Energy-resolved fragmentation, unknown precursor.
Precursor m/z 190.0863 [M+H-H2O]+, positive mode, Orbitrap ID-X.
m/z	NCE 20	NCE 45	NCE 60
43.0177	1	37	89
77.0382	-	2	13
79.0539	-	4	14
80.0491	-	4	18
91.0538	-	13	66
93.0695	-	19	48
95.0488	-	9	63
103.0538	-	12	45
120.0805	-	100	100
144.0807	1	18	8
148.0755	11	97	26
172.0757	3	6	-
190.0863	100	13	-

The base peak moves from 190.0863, C11H12NO2+, at the lowest energy to 120.0805, C8H10N+, at the highest.
FRAGMENTS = 148.0755 C9H10NO+; 144.0807 C10H10N+; 120.0805 C8H10N+; 103.0538 C8H7+; 93.0695 C7H9+; 91.0538 C7H7+; 77.0382 C6H5+; 43.0177 C2H3O+
FORMULA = C11H13NO3
SMILES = CC(=O)Nc1c(C)cc(C)cc1C(=O)O
